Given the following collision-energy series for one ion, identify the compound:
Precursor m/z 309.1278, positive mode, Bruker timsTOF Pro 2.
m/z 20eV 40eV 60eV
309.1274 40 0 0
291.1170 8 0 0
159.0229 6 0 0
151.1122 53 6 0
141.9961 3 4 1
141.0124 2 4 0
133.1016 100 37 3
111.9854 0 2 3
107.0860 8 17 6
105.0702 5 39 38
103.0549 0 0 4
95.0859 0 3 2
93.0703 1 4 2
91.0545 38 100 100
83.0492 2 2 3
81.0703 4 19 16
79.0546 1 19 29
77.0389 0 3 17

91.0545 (C7H7+) becomes the base peak at high energy, while 133.1016 (C10H13+) holds that role at low energy.
ADDUCT: [M+H]+
FRAGMENTS: 151.1122 C10H15O+, 133.1016 C10H13+, 107.0860 C8H11+, 105.0702 C8H9+, 91.0545 C7H7+, 81.0703 C6H9+, 79.0546 C6H7+, 77.0389 C6H5+
FORMULA: C15H20N2O3S
SMILES: O=C(O)c1csc(CNC(=O)C2CC2C2CCCCC2)n1
